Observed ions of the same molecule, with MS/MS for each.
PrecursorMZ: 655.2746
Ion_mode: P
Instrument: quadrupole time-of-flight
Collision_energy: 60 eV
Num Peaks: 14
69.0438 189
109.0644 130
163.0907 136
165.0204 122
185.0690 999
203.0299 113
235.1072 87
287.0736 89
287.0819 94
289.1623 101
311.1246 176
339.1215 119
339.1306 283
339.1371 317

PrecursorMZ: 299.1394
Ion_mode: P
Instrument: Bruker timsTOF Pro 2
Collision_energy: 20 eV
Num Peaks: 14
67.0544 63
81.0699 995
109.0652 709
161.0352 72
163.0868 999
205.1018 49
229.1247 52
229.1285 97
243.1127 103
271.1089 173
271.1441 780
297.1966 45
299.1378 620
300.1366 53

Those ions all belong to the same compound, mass 316.1427 from 655.2746 as [2M+Na]+; 316.1427 from 299.1394 as [M+H-H2O]+.
Formula	C17H20N2O4
Fragments	from the [2M+Na]+ precursor, 235.1072 C12H15N2O3+; 185.0690 C9H10N2NaO+; 109.0644 C7H9O+
Smiles	C(=O)(CC1(C(=O)O)CCCC1)Nc1cc(C#N)ccc1OCC
